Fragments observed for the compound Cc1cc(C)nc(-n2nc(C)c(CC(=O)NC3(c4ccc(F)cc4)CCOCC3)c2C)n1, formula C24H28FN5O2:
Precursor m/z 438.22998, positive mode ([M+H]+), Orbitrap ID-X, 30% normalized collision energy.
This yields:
109.04467 6 C7H6F+
135.06055 3 C9H8F+
149.07600 5 C10H10F+
161.07577 4 C11H10F+
163.12277 4
179.08657 18 C11H12FO+
215.12907 5 C12H15N4+
260.15026 100 C13H18N5O+
438.22949 4 C24H29FN5O2+
